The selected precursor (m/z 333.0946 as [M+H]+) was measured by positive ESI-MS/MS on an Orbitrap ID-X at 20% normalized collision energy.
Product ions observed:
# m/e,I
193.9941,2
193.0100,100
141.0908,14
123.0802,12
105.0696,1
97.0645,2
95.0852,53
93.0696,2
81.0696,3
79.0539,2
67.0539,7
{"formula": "C13H20N2O4S2", "smiles": "Cc1nc(S(=O)(=O)NC(=O)CCC2CCOCC2)sc1C"}
